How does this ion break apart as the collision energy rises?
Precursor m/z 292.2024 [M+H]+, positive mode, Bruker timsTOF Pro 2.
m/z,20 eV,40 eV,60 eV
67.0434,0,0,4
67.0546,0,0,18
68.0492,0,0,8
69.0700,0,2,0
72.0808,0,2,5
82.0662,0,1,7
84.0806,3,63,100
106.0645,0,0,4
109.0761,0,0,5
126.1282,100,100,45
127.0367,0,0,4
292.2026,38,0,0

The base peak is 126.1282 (C8H16N+) when the collision energy is low and 84.0806 (C5H10N+) when it is high.
Deduce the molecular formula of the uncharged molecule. C16H25N3O2
Molecular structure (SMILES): c1(NC(=O)CO)cccc(NC2CCN(C(C)C)CC2)c1
